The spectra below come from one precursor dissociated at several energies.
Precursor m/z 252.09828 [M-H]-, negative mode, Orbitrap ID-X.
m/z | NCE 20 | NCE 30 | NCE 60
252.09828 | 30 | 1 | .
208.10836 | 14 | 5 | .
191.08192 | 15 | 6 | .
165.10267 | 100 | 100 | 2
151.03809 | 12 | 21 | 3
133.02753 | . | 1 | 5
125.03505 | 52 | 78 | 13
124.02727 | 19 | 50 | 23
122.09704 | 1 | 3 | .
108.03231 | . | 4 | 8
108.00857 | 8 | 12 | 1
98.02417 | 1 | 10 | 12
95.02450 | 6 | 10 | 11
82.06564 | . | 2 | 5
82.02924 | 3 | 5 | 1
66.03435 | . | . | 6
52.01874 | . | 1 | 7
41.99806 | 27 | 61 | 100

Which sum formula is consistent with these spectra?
C11H15N3O4
Common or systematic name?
(2S)-4-methyl-2-[(6-oxo-1,6-dihydropyridazin-3-yl)formamido]pentanoic acid
In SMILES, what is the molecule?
CC(C)CC(NC(=O)c1ccc(=O)[nH]n1)C(=O)O
